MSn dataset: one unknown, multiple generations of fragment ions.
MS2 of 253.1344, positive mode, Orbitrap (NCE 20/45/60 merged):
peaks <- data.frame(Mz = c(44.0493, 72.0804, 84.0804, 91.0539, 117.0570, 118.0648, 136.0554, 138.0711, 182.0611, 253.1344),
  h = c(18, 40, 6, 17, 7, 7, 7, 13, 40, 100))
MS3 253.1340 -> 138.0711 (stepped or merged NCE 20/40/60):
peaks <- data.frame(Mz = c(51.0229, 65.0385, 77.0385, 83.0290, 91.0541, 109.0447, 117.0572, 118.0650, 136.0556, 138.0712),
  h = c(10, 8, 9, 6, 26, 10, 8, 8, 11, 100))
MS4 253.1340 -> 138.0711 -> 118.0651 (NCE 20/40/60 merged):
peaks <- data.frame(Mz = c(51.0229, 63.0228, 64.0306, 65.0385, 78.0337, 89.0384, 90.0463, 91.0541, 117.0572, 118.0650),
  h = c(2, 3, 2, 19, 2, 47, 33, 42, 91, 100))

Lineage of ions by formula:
C13H18FN2O2+ -(C5H9NO2)-> C8H9FN+ -(FH)-> C8H8N+
1. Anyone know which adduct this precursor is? [M+H]+
2. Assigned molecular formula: C13H17FN2O2
3. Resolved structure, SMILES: CCN1CCN(c2ccc(C(=O)O)cc2F)CC1
